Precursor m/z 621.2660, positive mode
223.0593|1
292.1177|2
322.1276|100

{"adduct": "[2M+Na]+", "formula": "C15H17N5O2", "fragments": "322.1276 C15H17N5NaO2+", "groups": "amide; secondary amine; benzene ring", "smiles": "O=C(c1ncn(-c2ccccc2)n1)N1CC(NC2COC2)C1", "instrument": "Bruker timsTOF Pro 2", "collision_energy": "40 eV", "ccs": "272.3"}
